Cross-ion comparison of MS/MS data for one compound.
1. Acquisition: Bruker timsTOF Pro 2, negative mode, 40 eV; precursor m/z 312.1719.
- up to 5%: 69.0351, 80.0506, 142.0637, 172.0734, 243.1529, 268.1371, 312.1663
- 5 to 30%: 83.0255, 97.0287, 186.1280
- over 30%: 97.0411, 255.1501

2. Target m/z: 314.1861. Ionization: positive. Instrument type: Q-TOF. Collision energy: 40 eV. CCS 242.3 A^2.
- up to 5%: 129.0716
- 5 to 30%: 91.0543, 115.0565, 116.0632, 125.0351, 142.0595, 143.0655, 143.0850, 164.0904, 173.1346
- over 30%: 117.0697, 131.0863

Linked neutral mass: 313.1792 from 312.1719 as [M-H]-, 313.1788 from 314.1861 as [M+H]+
formula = C18H23N3O2
fragments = from the [M-H]- precursor, 186.1280 C13H16N-; 97.0411 C4H5N2O-; 83.0255 C3H3N2O-
smiles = Cc1nnc(CC(=O)NC2CC(C)(C)CCc3ccccc32)o1
